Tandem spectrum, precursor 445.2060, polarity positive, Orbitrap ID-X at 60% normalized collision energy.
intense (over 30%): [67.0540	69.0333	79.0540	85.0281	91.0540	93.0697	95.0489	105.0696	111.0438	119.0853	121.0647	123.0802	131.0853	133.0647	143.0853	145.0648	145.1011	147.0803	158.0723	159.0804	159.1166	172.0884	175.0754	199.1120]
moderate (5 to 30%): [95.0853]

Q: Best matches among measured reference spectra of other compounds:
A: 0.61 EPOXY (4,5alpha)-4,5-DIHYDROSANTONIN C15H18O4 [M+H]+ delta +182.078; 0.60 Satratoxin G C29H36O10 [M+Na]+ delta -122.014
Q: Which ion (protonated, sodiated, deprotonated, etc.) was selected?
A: [M+H]+
Q: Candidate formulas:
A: C18H30ClFN8S (+0.1 ppm), C21H32O10 (-1.9 ppm), C17H28N6O8 (+4.2 ppm); 86 CHNOPSFCl formulas within 5 ppm
Q: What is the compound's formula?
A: C21H32O10
Q: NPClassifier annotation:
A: Terpenoids > Apocarotenoids
Q: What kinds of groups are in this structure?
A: carboxylic acid, alcohol, glycoside
Q: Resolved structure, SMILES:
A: CC(C=CC1(O)C2(C)COC1(C)CC(OC1OC(CO)C(O)C(O)C1O)C2)=CC(=O)O
